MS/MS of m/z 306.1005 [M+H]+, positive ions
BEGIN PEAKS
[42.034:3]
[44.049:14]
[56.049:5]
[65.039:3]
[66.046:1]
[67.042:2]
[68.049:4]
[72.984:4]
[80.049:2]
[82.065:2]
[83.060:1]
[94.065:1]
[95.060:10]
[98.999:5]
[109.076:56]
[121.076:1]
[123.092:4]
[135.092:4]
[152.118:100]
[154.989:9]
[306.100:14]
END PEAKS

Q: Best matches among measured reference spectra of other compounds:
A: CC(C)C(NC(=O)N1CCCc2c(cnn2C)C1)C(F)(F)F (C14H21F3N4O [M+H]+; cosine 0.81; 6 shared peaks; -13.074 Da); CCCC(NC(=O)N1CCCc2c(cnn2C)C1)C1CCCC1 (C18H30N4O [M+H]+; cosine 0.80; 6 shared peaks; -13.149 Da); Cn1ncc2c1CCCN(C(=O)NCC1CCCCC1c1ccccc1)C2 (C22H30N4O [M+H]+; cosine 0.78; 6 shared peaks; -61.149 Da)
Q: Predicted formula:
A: C15H16ClN3O2
Q: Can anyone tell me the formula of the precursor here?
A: C15H17ClN3O2+
Q: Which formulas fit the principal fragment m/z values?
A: 154.989 C7H4ClO2+; 152.118 C8H14N3+; 109.076 C6H9N2+; 95.060 C5H7N2+; 44.049 C2H6N+
Q: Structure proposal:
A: Cn1ncc2c1CCCN(C(=O)c1ccc(Cl)cc1O)C2
Q: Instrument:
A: Orbitrap ID-X, MSn scans merged into one pseudo-MS2
Q: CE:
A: merged NCE 20/30/40/60
